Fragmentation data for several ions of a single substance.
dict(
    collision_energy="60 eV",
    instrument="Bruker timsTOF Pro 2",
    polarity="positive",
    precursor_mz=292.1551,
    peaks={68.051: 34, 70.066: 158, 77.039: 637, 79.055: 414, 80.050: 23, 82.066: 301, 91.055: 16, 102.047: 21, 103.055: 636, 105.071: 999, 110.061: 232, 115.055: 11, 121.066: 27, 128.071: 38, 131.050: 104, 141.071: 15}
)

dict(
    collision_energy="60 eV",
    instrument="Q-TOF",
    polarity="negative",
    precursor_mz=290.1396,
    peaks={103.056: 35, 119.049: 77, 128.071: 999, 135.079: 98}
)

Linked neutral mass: 291.1478 from 292.1551 as [M+H]+; 291.1469 from 290.1396 as [M-H]-
Determine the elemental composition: C16H21NO4
Exercise: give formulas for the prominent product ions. from the [M+H]+ precursor, 105.071 C8H9+; 103.055 C8H7+; 82.066 C5H8N+; 79.055 C6H7+; 77.039 C6H5+
Suggested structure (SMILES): O=C(Cc1cccc(COC)c1)N1CCCC1CC(=O)O
